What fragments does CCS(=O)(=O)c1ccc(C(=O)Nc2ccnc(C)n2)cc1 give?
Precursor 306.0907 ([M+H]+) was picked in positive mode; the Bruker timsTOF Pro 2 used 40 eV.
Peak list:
70.0294/8, 93.0337/15, 104.0259/3, 111.0558/28, 120.0215/3, 121.0288/100, 141.0011/2, 168.9958/8, 197.0272/35
CCS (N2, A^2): 179.4
